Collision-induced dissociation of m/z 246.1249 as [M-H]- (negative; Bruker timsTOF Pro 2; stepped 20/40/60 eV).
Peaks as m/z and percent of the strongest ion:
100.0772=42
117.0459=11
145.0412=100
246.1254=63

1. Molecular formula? C13H17N3O2
2. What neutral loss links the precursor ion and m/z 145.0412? C5H11NO
3. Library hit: 2,2-dimethyl-N-[(2-oxo-2,3-dihydro-1H-1,3-benzodiazol-5-yl)methyl]propanamide
4. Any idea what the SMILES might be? CC(C)(C)C(=O)NCc1ccc2[nH]c(=O)[nH]c2c1
